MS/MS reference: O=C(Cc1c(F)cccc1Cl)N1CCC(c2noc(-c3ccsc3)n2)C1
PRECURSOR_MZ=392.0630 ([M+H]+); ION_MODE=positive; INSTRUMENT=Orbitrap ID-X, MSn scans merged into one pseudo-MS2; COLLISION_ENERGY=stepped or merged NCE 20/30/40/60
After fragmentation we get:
**large (over 30%)** 110.990, 143.006, 222.070, 392.062
**medium (5 to 30%)** 82.995, 95.060, 110.035, 176.028, 194.038
**small (up to 5%)** 68.049, 81.016, 85.011, 107.029, 113.071, 146.084, 204.065
